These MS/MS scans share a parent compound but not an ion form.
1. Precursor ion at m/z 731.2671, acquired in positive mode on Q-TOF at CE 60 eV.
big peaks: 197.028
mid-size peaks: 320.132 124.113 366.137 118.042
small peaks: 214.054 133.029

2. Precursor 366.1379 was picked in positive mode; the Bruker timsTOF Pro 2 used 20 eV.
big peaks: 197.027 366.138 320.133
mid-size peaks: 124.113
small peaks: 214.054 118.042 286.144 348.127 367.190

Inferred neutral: 365.1299 from 731.2671 as [2M+H]+, 365.1306 from 366.1379 as [M+H]+
1. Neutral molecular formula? C18H23NO5S
2. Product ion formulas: from the [2M+H]+ precursor, 366.137 C18H24NO5S+, 320.132 C17H22NO3S+, 197.028 C9H9O3S+, 124.113 C8H14N+, 118.042 C8H6O+
3. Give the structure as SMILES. CS(=O)(=O)Cc1ccc(C(=O)N2C(C(=O)O)CC3CCCCC32)cc1
